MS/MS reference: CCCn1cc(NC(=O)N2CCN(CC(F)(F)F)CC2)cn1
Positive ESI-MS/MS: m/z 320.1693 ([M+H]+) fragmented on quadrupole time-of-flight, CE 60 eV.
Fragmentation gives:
110.035 / 100%; 82.041 / 11%; 126.053 / 7%; 152.082 / 6%; 106.047 / 4%
Ion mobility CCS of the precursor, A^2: 180.9
